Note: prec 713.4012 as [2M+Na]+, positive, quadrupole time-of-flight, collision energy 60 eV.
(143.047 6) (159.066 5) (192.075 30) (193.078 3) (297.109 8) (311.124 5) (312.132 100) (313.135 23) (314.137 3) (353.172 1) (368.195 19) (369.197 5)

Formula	C19H27N3O3
Smiles	c1cc(C)cc(OC(C)(C)C)c1CNC(=O)c1c(C)nn(C)c1OC
Name	N-{[2-(tert-butoxy)-4-methylphenyl]methyl}-5-methoxy-1,3-dimethyl-1H-pyrazole-4-carboxamide
